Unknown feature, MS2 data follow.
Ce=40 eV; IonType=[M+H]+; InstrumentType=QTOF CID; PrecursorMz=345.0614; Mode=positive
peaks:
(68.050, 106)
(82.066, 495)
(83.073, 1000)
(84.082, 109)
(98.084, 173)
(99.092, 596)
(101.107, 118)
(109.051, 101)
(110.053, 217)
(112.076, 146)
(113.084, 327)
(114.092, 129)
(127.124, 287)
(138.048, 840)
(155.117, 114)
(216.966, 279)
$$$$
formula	C14H18BrFN2O2
smiles	c1cc(F)cc(Br)c1OC(C)C(=O)N1CCCNCC1
name	2-(2-bromo-4-fluorophenoxy)-1-(1,4-diazepan-1-yl)propan-1-one
